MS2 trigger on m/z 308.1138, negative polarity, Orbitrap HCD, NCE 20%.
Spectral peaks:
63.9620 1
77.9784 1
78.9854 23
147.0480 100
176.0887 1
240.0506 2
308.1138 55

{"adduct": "[M-H]-", "neutral_mass": "309.1210", "formula": "C13H21F2NO3S", "fragments": "147.0480 C6H11O2S-; 78.9854 CH3O2S-", "smiles": "O=C(CS(=O)(=O)C1CCCC1)NC1CCC(F)(F)CC1"}
